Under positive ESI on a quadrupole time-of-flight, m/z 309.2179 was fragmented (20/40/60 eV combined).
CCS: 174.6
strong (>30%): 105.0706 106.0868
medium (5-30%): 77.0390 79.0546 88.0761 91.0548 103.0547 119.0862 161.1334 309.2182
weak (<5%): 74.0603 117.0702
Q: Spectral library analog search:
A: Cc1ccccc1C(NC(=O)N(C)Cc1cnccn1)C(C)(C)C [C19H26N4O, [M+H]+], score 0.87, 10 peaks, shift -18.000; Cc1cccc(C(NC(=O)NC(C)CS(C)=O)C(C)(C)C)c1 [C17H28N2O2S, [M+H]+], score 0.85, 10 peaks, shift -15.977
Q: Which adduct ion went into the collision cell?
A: [M+H]+
Q: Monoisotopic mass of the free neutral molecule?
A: 308.2100
Q: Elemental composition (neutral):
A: C17H28N2O3
Q: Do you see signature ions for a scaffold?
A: 91.0548 = benzyl/tropylium, 77.0390 = phenyl
Q: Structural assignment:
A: COCC(O)CNC(=O)NC(c1ccccc1C)C(C)(C)C
